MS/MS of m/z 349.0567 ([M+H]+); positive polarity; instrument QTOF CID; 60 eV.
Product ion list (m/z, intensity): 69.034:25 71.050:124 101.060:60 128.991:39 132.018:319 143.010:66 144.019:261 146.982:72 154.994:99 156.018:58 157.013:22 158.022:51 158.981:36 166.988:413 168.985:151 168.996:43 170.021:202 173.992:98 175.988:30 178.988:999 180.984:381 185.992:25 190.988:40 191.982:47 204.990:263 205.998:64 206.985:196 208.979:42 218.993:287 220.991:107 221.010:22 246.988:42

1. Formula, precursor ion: C14H13ClF3N2O3+
2. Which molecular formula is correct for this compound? C14H12ClF3N2O3
3. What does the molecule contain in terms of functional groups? methoxy, benzene ring, trifluoromethyl, aryl chloride
4. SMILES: COC1(c2nnc(-c3ccc(C(F)(F)F)cc3Cl)o2)CCOC1
